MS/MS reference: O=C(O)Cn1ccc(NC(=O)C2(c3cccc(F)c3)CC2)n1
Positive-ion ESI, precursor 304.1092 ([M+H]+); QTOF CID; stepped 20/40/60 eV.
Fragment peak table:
- +++ (30-100%): 304.1108 [C15H15FN3O3+] / 135.0611 [C9H8F+] / 115.0545 [C9H7+]
- ++ (5-30%): 286.0996 [C15H13FN3O2+] / 133.0455 [C9H6F+] / 109.0456 [C7H6F+] / 258.1048 [C14H13FN3O+] / 122.0357 / 96.0557 [C4H6N3+]
- + (0-5%): 168.0777 / 240.0938 [C14H11FN3+] / 152.0467
CCS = 172.3
